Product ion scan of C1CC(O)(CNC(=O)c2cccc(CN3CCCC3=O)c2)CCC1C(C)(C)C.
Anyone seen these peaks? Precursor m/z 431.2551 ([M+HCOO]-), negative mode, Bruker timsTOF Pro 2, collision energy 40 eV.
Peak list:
146.0612;8 <C9H8NO->
174.0926;13 <C11H12NO->
217.0980;7 <C12H13N2O2->
231.1141;25 <C13H15N2O2->
367.2378;4 <C23H31N2O2->
385.2487;100 <C23H33N2O3->
Collision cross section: 213.2
